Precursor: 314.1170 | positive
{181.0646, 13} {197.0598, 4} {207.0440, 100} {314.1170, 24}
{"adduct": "[M+H]+", "formula": "C21H15NO2", "fragments": "207.0440 C14H7O2+; 181.0646 C13H9O+", "groups": "amide, ketone, benzene ring", "smiles": "Cc1ccc(NC(=O)c2cccc3c2-c2ccccc2C3=O)cc1", "instrument": "Orbitrap ID-X", "collision_energy": "NCE 30%"}
